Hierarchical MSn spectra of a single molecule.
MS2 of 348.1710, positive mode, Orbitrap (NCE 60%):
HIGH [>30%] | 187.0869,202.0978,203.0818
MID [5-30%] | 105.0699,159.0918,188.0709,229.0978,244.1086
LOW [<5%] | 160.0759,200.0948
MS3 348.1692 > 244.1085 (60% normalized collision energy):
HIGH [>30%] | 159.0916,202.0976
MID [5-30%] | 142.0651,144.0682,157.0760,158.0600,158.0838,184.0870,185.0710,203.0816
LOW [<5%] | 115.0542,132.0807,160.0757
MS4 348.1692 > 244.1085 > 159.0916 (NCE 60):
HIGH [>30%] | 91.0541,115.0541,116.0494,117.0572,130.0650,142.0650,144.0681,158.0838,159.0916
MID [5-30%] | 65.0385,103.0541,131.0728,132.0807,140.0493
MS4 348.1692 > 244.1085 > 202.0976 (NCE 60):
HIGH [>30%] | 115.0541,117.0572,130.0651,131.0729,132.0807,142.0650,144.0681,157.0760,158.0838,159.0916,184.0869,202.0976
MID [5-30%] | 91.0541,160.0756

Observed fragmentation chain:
C21H22N3O2+ -(C8H8)-> C13H14N3O2+ -(C3H3NO2)-> C10H11N2+
C21H22N3O2+ -(C8H8)-> C13H14N3O2+ -(C2H2O)-> C11H12N3O+
1. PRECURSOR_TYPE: [M+H]+
2. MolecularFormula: C21H21N3O2
3. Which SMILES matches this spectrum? c1(C(C)NC(=O)c2cc(NC(C)=O)cc3nc(C)ccc23)ccccc1
4. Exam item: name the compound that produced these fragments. 7-ACETAMIDO-2-METHYL-N-(1-PHENYLETHYL)QUINOLINE-5-CARBOXAMIDE
